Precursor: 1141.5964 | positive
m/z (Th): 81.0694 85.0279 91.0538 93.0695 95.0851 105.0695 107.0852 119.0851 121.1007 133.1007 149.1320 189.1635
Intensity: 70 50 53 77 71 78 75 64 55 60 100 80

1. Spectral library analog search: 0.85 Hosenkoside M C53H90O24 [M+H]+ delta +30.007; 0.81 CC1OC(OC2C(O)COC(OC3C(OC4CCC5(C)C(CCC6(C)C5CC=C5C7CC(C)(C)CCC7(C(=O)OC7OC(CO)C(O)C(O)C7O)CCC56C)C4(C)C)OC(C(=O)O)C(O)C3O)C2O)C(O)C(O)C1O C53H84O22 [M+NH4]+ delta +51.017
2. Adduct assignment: [M+H]+
3. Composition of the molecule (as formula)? C54H92O25
4. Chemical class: Lipids and lipid-like molecules > Prenol lipids
5. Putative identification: Hosenkoside K
6. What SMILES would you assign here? CC(COC1OC(CO)C(O)C(O)C1O)C1CCC2(CCC3(C)C(CCC4C5(C)CCC(OC6OC(CO)C(O)C(O)C6OC6OC(CO)C(O)C(O)C6O)C(C)(COC6OC(CO)C(O)C(O)C6O)C5CCC43C)C2O)CO1
7. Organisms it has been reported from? Impatiens balsamina
8. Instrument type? Orbitrap ID-X
9. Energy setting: NCE 60%
